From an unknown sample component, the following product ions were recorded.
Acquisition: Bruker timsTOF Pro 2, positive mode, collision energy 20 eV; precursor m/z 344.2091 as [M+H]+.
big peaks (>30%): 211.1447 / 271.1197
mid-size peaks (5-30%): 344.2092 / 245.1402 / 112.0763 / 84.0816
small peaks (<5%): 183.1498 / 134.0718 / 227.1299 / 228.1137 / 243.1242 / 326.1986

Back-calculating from [M+H]+, 344.2091 - 1.0073 yields a neutral mass of 343.2018 Da.
Elemental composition C18H25N5O2 (+2.9 ppm, RDBE 9), picked from 27 formulas within 10 ppm.
Interpreting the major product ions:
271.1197 C14H15N4O2+, loss of C4H11N
245.1402 C13H17N4O+, loss of C5H9NO
211.1447 C11H19N2O2+, loss of C7H7N3
112.0763 C6H10NO+, loss of C12H16N4O
84.0816 C5H10N+, loss of C13H16N4O2; tetrahydropyridinium (piperidine type)
Matched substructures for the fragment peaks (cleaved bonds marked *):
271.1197 *C(=O)N1CCCC(C(=O)Nc2ccc3c[nH]nc3c2)C1
245.1402 *N1CCCC(C(=O)Nc2ccc3c[nH]nc3c2)C1
211.1447 *C(=O)C1CCCN(C(=O)NCC(C)C)C1
84.0816 *C1CCCN(*)C1
Our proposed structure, CC(C)CNC(=O)N1CCCC(C(=O)Nc2ccc3c[nH]nc3c2)C1, matches the formula C18H25N5O2.
